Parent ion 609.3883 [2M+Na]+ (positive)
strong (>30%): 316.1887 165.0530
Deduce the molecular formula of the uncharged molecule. C17H27NO3
Peak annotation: 316.1887 C17H27NNaO3+, 165.0530 C7H10NaO3+
Functional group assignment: carboxylic acid, amide
Proposed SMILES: CC(C)(CC(=O)O)CC(=O)N1CC2CC3CC(C2)CC1C3
MS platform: Bruker timsTOF Pro 2
Energy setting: 60 eV
CCS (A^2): 257.7
